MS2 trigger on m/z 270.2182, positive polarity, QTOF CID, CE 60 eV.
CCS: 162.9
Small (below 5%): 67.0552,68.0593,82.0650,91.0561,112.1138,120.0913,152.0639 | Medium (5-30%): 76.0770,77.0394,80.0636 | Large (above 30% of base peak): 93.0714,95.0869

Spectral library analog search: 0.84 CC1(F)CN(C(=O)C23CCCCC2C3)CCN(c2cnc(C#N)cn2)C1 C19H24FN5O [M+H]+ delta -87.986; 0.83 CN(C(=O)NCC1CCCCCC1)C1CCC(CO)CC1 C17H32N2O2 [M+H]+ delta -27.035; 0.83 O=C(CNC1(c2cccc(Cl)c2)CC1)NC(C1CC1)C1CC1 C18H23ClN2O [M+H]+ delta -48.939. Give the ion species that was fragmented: [M+H]+. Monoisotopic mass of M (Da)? 269.2103. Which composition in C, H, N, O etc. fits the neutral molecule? C14H27N3O2. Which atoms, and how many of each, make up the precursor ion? C14H28N3O2+. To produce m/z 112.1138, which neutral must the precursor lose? C7H14N2O2. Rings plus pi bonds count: 3. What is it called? 3-cyclopropyl-1-({1-[(2-hydroxyethyl)(methyl)amino]cyclohexyl}methyl)urea. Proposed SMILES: CN(CCO)C1(CNC(=O)NC2CC2)CCCCC1.
